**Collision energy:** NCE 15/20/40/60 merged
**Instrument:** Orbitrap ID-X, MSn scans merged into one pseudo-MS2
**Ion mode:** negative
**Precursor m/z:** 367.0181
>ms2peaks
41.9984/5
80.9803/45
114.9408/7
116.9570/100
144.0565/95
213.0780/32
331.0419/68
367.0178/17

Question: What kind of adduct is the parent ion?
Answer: [M+Cl]-
Question: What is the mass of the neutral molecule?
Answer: 332.0499
Question: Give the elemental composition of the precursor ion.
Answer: C15H13Cl2N4OS-
Question: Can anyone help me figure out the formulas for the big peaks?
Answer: 331.0419 C15H12ClN4OS-; 213.0780 C11H9N4O-; 144.0565 C8H6N3-; 116.9570 C4H2ClS-; 80.9803 C4HS-
Question: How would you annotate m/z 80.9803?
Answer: C4HS-
Question: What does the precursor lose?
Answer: ClH (hydrogen chloride) to 331.0419
Question: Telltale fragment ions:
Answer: 41.9984 = cyanate
Question: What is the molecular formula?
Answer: C15H13ClN4OS
Question: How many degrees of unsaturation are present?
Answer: 11
Question: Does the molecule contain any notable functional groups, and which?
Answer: amide; pyridine; thiophene; pyrazole; aryl chloride
Question: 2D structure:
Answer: O=C(NCCn1ccc(-c2ccncc2)n1)c1ccc(Cl)s1
